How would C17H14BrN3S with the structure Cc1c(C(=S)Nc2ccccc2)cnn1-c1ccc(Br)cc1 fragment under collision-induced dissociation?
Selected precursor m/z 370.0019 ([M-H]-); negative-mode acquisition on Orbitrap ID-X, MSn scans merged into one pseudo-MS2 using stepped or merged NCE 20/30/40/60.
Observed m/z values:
369.999 13 C17H13BrN3S-
234.986 80 C10H8BrN2-
218.955 7 C9H4BrN2-
207.976 2
193.960 3
169.960 12
141.045 12
78.918 100 Br-
64.019 5 C4H2N-
64.006 10
